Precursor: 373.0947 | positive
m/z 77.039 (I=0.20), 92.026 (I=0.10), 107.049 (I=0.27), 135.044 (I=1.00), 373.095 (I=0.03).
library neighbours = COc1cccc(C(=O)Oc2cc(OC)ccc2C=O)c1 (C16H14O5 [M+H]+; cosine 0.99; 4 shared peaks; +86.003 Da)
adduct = [M+H]+
candidate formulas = C23H11F3N2 (0.0 ppm), C15H15F3N4O2S (+1.7 ppm), C15H12F4N4O3 (+7.7 ppm), C13H15F2N6O3P (-10.0 ppm); 155 CHNOPSFCl formulas within 10 ppm
formula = C15H15F3N4O2S
smiles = COc1cccc(C(=O)N2CCN(c3nc(C(F)(F)F)ns3)CC2)c1
instrument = Bruker timsTOF Pro 2
collision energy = stepped 20/40/60 eV
ccs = 186.2
